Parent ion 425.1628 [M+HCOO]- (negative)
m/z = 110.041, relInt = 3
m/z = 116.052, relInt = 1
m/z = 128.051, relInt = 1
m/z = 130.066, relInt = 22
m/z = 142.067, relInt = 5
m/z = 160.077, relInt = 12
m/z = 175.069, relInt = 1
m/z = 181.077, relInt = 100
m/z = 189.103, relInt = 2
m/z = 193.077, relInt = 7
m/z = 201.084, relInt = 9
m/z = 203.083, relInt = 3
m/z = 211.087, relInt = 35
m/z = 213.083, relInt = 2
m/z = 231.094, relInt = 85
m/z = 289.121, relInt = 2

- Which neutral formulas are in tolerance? C21H21FN4O2 (-0.7 ppm), C13H23ClF2N8O (-1.4 ppm), C11H24F4N6O2S (+7.5 ppm), C18H25ClN4O3 (+8.1 ppm), C18H31ClFO3P (-9.8 ppm); 93 CHNOPSFCl formulas within 10 ppm
- Composition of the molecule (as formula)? C21H21FN4O2
- Key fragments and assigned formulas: 231.094 C13H12FN2O-; 211.087 C13H11N2O-; 181.077 C12H9N2-
- functional_groups: amide, benzene ring, pyridine, pyrazole, aryl fluoride
- Structure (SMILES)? CC(NC(=O)C1CCOC1c1cnn(-c2ccccc2F)c1)c1cccnc1
- Instrument: Bruker timsTOF Pro 2
- CE: 40 eV
- Collision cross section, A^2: 197.3
